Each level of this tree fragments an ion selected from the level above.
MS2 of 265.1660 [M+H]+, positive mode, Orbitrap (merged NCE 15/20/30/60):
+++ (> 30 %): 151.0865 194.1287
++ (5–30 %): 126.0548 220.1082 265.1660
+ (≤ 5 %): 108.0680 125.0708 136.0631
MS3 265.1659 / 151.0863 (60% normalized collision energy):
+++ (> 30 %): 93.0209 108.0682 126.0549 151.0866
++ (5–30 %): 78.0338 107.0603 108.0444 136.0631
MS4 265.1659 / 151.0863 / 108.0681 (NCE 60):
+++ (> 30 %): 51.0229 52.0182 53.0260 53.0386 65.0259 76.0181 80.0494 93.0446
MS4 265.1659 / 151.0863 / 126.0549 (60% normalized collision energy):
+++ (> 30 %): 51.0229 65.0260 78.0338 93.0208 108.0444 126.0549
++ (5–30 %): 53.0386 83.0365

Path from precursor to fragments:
C13H21N4O2+, minus C5H10N2O gives C8H11N2O+, minus C2H3O gives C6H8N2+
1. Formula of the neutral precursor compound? C13H20N4O2
2. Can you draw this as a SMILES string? CCNC(=O)N1CCN(c2cc(OC)ccn2)CC1
